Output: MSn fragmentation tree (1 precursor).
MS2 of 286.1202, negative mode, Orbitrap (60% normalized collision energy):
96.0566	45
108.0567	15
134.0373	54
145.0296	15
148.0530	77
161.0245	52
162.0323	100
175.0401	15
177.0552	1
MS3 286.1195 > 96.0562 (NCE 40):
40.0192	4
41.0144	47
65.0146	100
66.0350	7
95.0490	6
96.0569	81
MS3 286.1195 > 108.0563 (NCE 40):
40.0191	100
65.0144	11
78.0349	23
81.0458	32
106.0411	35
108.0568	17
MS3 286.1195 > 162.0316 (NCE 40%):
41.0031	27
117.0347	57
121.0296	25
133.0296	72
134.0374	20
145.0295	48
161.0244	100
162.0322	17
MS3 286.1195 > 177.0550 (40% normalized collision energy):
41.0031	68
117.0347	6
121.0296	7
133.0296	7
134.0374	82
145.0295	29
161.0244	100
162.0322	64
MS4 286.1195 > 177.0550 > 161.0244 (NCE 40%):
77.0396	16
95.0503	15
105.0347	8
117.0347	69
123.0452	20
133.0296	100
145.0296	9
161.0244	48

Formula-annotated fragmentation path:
C15H16N3O3- -(C11H10O3)-> C4H6N3-
C15H16N3O3- -(C10H10O3)-> C5H6N3-
C15H16N3O3- -(C5H7N3)-> C10H9O3- -(CH4)-> C9H5O3-
Which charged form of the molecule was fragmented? [M-H]-
Formula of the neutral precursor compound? C15H17N3O3
Give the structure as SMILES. COc1ccc2c(c1)CC(C(=O)Nc1cc(C)[nH]n1)CO2
